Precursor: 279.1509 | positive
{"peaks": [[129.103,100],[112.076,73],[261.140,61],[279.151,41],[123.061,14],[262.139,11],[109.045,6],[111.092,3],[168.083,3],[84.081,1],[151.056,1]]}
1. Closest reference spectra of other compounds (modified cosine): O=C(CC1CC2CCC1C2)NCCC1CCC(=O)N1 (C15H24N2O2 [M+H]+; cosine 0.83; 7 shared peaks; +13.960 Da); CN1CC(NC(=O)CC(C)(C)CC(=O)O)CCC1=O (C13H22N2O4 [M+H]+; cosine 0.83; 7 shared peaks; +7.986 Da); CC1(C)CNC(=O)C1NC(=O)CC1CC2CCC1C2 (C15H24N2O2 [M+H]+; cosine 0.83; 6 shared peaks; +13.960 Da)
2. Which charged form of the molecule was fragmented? [M+H]+
3. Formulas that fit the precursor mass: C17H23ClO (-0.4 ppm), C15H19FN2O2 (+2.0 ppm), C14H24ClFO2 (-4.5 ppm); 13 CHNOPSFCl formulas within 10 ppm
4. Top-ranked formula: C15H19FN2O2
5. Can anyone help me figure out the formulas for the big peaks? 261.140 C15H18FN2O+; 129.103 C6H13N2O+; 123.061 C8H8F+; 112.076 C6H10NO+; 109.045 C7H6F+
6. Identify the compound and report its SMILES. CC1(CNC(=O)CCc2ccc(F)cc2)CCC(=O)N1
7. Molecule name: 3-(4-fluorophenyl)-N-[(2-methyl-5-oxopyrrolidin-2-yl)methyl]propanamide
8. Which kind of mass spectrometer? Bruker timsTOF Pro 2
9. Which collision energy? 20 eV
10. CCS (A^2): 161.7
